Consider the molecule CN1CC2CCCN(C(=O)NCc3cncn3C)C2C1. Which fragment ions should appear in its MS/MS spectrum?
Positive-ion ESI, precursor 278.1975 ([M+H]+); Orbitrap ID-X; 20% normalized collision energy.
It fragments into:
│ m/z │ norm. int. │
│ 83.0601 │ 51 │
│ 95.0601 │ 137 │
│ 138.0660 │ 976 │
│ 141.1384 │ 999 │
│ 167.1179 │ 43 │
│ 182.1289 │ 37 │
│ 196.1444 │ 35 │
│ 278.1982 │ 146 │
